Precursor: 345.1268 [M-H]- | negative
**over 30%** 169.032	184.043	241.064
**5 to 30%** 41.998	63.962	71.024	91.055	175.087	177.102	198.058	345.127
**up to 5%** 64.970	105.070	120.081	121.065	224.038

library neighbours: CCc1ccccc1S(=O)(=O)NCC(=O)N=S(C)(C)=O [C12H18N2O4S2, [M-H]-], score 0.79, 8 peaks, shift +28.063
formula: C18H22N2O3S
fragments: 241.064 C10H13N2O3S-; 184.043 C8H10NO2S-; 169.032 C8H9O2S-
smiles: c1(C)ccc(C)cc1S(=O)(=O)NCC(=O)NCCc1ccccc1
name: 2-(2,5-dimethylphenylsulfonamido)-N-phenethylacetamide
instrument: Orbitrap ID-X
collision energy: 45% (normalized)
